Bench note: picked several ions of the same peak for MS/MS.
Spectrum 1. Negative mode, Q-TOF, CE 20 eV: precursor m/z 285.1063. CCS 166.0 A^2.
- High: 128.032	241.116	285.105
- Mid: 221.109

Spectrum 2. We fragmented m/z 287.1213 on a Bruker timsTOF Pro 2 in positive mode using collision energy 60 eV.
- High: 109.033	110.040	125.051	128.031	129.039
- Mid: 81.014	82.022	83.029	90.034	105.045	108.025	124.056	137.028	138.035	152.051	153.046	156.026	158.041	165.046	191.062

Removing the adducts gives 286.1136 from 285.1063 as [M-H]-, 286.1140 from 287.1213 as [M+H]+.
Neutral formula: C13H16F2N2O3
Q: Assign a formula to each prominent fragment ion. from the [M-H]- precursor, 241.116 C12H15F2N2O-, 221.109 C12H14FN2O-, 128.032 C6H4F2N-
Resolved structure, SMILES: CC(C)(C)C(NC(=O)c1ccc(C(F)F)nc1)C(=O)O
